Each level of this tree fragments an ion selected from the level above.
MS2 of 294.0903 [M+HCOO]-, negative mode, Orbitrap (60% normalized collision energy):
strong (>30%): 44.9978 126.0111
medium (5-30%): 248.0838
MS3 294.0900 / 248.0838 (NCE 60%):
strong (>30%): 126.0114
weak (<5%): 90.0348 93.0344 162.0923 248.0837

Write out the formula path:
C15H17ClNO3-, minus CH2O2 gives C14H15ClNO-
What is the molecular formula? C14H16ClNO. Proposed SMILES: O=C(Nc1cccc(Cl)c1)C1C2CCCCC21.
